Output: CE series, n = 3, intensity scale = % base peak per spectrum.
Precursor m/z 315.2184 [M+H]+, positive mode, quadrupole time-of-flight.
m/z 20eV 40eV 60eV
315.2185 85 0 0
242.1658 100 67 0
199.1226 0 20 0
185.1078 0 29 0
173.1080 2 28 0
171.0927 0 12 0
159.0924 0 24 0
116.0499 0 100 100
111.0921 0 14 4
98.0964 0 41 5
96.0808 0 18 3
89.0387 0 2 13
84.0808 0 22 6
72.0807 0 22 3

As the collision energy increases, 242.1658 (C15H20N3+) gives way to 116.0499 (C8H6N+) as the dominant ion.
FORMULA: C18H26N4O
SMILES: CC(C(=O)N(C)C)N1CCCN(Cc2ccc(C#N)cc2)CC1
